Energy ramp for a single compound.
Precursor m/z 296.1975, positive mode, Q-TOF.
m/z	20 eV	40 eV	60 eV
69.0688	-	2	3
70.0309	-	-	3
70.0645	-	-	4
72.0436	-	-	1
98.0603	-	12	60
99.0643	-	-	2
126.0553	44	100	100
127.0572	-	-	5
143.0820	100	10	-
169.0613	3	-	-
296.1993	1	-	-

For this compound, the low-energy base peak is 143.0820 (C6H11N2O2+) and the high-energy base peak is 126.0553 (C6H8NO2+).
{"adduct": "[M+H]+", "formula": "C15H25N3O3", "smiles": "CC1CCCC(NC(=O)NCCN2C(=O)CCC2=O)CC1"}
